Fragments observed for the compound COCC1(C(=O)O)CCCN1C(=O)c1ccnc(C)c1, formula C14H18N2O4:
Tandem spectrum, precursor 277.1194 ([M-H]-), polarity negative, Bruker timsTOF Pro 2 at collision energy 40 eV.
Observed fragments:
peak_list <- data.frame(m_z = c(80.051, 82.067, 92.051, 108.045, 118.066, 144.081, 145.077, 157.076, 159.091, 171.093, 173.073, 173.108, 183.092, 197.072, 199.088, 201.104),
  h = c(30, 12, 100, 5, 2, 8, 5, 5, 3, 26, 3, 34, 2, 2, 5, 10),
  annotation = c("C5H6N-", "C5H8N-", "C6H6N-", "C6H6NO-", NA, NA, "C9H9N2-", "C10H9N2-", "C10H11N2-", "C11H11N2-", "C10H9N2O-", "C11H13N2-", "C12H11N2-", "C12H9N2O-", "C12H11N2O-", "C12H13N2O-"))
CCS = 162.1
